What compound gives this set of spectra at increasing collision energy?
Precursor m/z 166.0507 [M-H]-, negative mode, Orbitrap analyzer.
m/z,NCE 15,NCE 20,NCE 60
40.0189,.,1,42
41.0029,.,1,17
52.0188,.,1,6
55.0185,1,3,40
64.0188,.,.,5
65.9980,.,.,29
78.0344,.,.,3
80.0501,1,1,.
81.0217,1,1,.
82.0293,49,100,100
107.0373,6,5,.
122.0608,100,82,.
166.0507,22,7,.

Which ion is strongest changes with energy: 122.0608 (C7H8NO-) at the low end, 82.0293 (C4H4NO-) at the high end.
Question: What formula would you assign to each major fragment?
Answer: 122.0608 C7H8NO-; 82.0293 C4H4NO-; 65.9980 C3NO-
Question: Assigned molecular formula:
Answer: C8H9NO3
Question: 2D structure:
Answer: c1(C2CC2)noc(C)c1C(=O)O
Question: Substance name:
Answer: 3-cyclopropyl-5-methyl-1,2-oxazole-4-carboxylic acid
